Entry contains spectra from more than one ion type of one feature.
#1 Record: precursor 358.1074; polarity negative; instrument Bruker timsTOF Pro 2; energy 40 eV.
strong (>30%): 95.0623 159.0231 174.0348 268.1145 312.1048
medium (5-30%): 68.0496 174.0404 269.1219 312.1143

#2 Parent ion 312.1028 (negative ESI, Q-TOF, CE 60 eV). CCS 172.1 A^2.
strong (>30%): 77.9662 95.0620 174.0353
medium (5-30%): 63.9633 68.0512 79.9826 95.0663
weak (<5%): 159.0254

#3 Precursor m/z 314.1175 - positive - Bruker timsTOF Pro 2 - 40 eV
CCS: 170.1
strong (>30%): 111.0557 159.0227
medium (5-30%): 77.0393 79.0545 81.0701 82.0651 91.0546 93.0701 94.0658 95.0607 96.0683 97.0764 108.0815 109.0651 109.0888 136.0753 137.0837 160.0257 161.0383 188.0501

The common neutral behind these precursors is 313.1092 from 358.1074 as [M+HCOO]-, 313.1101 from 312.1028 as [M-H]-, 313.1102 from 314.1175 as [M+H]+.
Give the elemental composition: C13H19N3O4S
What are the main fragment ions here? from the [M-H]- precursor, 95.0620 C5H7N2-, 79.9826 H2NO2S-, 77.9662 NO2S-, 68.0512 C4H6N-, 63.9633 O2S-
Any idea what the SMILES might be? Cc1cnn(C)c1S(=O)(=O)N1CCC2(CC1)CC2C(=O)O
